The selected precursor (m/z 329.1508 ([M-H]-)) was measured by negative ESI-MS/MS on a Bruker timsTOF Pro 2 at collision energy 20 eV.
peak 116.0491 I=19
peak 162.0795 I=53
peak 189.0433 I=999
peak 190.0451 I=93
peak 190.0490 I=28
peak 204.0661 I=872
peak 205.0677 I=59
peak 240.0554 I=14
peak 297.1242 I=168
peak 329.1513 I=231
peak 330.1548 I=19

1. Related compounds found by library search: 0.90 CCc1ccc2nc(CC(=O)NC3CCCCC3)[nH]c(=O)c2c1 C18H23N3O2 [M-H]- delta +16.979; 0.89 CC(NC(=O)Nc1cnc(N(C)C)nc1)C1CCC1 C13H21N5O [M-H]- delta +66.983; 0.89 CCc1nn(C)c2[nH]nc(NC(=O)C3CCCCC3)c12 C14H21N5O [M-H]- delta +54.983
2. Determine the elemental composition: C18H22N2O4
3. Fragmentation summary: 297.1242 C17H17N2O3-; 204.0661 C11H10NO3-; 189.0433 C10H7NO3-
4. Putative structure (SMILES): CCC(C)c1cc(C(=O)NC(Cc2ccccc2)C(=O)OC)on1
